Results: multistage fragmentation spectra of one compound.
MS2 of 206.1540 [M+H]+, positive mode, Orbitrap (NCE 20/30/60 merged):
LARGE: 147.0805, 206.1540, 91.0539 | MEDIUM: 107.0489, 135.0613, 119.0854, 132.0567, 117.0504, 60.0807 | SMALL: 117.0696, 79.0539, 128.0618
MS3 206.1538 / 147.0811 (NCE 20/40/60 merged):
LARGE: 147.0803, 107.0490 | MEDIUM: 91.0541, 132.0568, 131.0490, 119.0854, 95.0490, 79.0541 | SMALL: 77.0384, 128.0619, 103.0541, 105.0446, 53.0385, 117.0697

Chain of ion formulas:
C13H20NO+, minus C3H9N gives C10H11O+
Formula	C13H19NO
Smiles	C1CC(NCCC)Cc2cccc(O)c21
